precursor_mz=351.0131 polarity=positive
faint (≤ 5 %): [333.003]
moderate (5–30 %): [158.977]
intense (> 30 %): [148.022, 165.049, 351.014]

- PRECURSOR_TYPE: [M+H]+
- What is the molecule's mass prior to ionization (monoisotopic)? 350.0047
- Formula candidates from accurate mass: C11H15Cl2F2O4P (+1.5 ppm), C16H12Cl2N2OS (+3.1 ppm), C13H9F3O6S (-3.9 ppm), C11H11FN2O6S2 (+4.5 ppm); 139 CHNOPSFCl formulas within 10 ppm
- Deduce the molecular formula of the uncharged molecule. C16H12Cl2N2OS
- Report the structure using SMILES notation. O=C(Cc1c(Cl)cccc1Cl)NCc1nc2ccccc2s1
- Which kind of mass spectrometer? Bruker timsTOF Pro 2
- CE: 20 eV
- CCS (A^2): 175.3
